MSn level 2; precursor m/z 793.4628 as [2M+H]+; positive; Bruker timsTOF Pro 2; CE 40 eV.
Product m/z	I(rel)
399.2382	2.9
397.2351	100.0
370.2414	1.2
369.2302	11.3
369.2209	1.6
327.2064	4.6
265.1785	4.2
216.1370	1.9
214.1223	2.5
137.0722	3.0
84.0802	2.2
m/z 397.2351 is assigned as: C21H29N6O2+
Marker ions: 84.0802 = tetrahydropyridinium (piperidine type)
What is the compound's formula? C21H28N6O2
Does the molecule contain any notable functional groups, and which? amide, benzene ring, piperidine
Name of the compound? N-[1-(3-phenylpropanoyl)piperidin-4-yl]-5H,6H,7H,8H,9H-[1,2,3,4]tetrazolo[1,5-a]azepine-7-carboxamide
Proposed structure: O=C(NC1CCN(C(=O)CCc2ccccc2)CC1)C1CCc2nnnn2CC1
